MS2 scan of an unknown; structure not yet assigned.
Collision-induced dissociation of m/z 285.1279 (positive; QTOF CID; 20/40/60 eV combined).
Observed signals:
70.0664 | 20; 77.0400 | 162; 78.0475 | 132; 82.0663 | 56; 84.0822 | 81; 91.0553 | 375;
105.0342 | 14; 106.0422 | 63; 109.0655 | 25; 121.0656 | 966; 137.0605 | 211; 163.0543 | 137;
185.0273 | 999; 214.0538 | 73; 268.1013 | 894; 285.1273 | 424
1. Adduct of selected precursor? [M+H]+
2. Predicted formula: C13H20N2O3S
3. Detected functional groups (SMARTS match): methoxy, primary amine, sulfonamide, benzene ring, pyrrolidine
4. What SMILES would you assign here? COc1ccc(S(=O)(=O)N2CCCC2CN)c(C)c1
